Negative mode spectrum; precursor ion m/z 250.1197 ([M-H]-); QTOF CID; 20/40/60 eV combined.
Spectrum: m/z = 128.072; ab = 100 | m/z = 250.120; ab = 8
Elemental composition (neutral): C12H17N3O3
Note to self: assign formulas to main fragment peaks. 128.072 C6H10NO2-
Please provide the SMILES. Cn1cc(CC(=O)NC(CC2CC2)C(=O)O)cn1
